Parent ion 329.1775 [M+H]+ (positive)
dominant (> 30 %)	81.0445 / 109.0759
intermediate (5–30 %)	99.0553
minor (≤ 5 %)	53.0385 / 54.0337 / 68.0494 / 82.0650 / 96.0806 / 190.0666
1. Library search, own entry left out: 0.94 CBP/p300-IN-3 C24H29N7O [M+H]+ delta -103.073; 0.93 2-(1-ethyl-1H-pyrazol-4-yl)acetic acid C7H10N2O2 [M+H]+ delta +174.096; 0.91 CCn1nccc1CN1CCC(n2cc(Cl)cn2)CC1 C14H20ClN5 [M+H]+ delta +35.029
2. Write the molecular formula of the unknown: C18H21FN4O
3. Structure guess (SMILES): CCn1nccc1CN1CCC(c2noc3cc(F)ccc23)CC1
4. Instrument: Orbitrap ID-X
5. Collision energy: NCE 60%
